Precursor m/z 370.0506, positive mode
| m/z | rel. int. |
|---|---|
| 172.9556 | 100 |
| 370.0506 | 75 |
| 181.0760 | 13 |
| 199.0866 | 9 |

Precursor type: [M+H]+. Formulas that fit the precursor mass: C19H13Cl2N3O (-0.7 ppm), C17H9ClFN5O2 (+1.2 ppm), C12H9ClF5N5O (+4.7 ppm); 77 CHNOPSFCl formulas within 5 ppm. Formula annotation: C19H13Cl2N3O. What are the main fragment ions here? 181.0760 C12H9N2+; 172.9556 C7H3Cl2O+. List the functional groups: amide, benzene ring, pyridine, aryl chloride. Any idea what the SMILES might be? O=C(NN=C(c1ccccc1)c1cccnc1)c1ccc(Cl)cc1Cl. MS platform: Orbitrap ID-X. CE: NCE 20.
